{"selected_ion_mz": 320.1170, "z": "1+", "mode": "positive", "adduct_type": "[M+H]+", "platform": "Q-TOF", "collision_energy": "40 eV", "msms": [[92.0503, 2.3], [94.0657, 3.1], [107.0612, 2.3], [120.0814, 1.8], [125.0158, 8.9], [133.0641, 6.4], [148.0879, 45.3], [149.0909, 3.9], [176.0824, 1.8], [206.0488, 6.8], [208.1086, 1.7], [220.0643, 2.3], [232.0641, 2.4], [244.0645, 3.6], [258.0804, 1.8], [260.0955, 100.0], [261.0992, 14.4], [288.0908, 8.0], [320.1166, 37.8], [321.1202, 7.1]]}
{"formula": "C16H18ClN3O2", "smiles": "COC(=O)C1CCc2nnc(Cc3ccc(Cl)cc3)n2CC1", "name": "methyl 3-[(4-chlorophenyl)methyl]-5H,6H,7H,8H,9H-[1,2,4]triazolo[4,3-a]azepine-7-carboxylate"}
